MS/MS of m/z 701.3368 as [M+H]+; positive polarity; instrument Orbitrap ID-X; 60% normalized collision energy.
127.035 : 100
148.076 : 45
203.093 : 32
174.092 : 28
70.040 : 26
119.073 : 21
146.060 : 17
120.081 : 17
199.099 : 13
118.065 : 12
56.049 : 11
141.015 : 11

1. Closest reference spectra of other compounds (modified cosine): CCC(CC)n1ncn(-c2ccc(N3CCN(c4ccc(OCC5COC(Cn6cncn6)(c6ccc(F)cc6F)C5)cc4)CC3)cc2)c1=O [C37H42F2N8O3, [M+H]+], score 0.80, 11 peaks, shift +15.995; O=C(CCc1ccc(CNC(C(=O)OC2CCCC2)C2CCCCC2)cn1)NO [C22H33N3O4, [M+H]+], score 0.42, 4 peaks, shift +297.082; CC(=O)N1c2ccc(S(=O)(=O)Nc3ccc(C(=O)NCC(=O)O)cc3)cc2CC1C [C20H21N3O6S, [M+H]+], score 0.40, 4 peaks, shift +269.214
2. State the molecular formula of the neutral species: C37H42F2N8O4
3. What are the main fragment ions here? 203.093 C10H11N4O+; 174.092 C11H12NO+; 148.076 C9H10NO+; 146.060 C9H8NO+; 127.035 C7H5F2+; 120.081 C8H10N+; 118.065 C8H8N+; 70.040 C2H4N3+
4. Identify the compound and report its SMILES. CCC(C(C)O)n1ncn(-c2ccc(N3CCN(c4ccc(OCC5COC(Cn6cncn6)(c6ccc(F)cc6F)C5)cc4)CC3)cc2)c1=O
5. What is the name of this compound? Posaconazole
